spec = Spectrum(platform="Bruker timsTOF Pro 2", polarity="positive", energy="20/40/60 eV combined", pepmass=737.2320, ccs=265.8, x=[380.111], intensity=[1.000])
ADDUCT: [2M+Na]+
FORMULA: C19H19NO6
FRAGMENTS: 380.111 C19H19NNaO6+
